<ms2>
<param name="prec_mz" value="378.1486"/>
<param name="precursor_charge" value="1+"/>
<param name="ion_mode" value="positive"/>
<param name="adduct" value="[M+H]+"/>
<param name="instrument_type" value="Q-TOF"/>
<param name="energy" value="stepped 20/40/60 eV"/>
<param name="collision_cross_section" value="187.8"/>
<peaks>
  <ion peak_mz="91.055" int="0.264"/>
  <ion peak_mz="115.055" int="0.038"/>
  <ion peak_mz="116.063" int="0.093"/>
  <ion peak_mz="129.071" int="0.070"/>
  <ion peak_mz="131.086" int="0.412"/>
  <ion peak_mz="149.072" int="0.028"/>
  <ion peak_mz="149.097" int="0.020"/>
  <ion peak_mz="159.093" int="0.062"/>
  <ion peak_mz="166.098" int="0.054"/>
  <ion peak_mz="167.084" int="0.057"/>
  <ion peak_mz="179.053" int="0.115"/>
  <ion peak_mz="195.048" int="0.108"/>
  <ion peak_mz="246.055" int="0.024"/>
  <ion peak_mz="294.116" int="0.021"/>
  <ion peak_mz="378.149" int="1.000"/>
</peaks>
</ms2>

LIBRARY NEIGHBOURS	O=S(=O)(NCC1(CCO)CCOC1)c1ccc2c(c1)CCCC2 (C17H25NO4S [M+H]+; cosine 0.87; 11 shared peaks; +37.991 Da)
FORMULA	C18H23N3O4S
DIAGNOSTIC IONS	91.055 = benzyl/tropylium
SMILES	Cc1noc(C2CCC(CNS(=O)(=O)c3ccc4c(c3)CCCC4)O2)n1
